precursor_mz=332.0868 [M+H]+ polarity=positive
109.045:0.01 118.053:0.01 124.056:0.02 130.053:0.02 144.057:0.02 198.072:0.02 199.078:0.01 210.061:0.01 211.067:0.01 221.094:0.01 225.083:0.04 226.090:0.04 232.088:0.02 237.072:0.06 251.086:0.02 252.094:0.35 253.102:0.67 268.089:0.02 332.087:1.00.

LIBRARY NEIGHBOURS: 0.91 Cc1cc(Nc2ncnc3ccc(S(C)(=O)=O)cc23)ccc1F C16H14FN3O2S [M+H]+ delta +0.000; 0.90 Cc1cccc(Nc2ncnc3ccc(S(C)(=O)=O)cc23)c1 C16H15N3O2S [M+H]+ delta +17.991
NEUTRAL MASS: 331.0791
CANDIDATE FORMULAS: C16H14FN3O2S (+1.4 ppm), C13H13ClF3N5 (-4.9 ppm), C13H18NO7P (-7.7 ppm); 74 CHNOPSFCl formulas within 10 ppm
FORMULA: C16H14FN3O2S
FRAGMENTS: 253.102 C15H12FN3+, 252.094 C15H11FN3+
RDBE: 11
SMILES: Cc1ccc(Nc2ncnc3ccc(S(C)(=O)=O)cc23)cc1F
INSTRUMENT: Bruker timsTOF Pro 2
COLLISION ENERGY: stepped 20/40/60 eV
CCS: 171.7
